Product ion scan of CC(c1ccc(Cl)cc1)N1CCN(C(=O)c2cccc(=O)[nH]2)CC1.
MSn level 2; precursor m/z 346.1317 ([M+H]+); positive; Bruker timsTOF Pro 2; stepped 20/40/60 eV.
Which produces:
208.109 100
139.032 99
103.055 52
165.067 35
94.029 22
77.040 13
122.024 10
121.040 9
Collision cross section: 182.5
